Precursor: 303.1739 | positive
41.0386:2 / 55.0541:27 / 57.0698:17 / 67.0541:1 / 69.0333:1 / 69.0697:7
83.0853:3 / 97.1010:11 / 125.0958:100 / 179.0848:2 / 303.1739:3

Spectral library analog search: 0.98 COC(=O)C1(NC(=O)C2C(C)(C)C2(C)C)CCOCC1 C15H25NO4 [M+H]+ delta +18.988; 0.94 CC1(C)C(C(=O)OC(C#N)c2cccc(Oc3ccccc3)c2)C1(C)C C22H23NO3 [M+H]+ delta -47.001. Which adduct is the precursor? [M+H]+. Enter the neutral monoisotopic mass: 302.1664. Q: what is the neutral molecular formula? C14H26N2O3S. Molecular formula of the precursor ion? C14H27N2O3S+. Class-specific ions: 57.0698 = butyl cation. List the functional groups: amide; sulfonamide; pyrrolidine. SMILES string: CC1(C)C(C(=O)NCC2CCN(S(C)(=O)=O)C2)C1(C)C. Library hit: N-[(1-methanesulfonylpyrrolidin-3-yl)methyl]-2,2,3,3-tetramethylcyclopropane-1-carboxamide. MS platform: Orbitrap ID-X, MSn scans merged into one pseudo-MS2. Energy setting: NCE 20/30/40/60 merged.
